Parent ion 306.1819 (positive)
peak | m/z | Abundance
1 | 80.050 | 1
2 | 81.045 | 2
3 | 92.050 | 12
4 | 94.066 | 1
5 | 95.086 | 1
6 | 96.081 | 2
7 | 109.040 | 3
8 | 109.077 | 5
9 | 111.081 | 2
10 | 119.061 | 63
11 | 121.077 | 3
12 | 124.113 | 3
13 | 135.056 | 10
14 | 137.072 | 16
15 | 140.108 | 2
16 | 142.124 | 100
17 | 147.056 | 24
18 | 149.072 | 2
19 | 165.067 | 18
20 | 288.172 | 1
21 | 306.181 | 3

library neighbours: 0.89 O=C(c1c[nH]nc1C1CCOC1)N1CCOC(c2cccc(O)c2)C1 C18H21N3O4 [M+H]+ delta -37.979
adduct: [M+H]+
neutral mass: 305.1739
formula: C16H23N3O3
smiles: O=C(c1c[nH]nc1C1CCOC1)N1CCC2OCCCC2C1
instrument: Bruker timsTOF Pro 2
collision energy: 40 eV
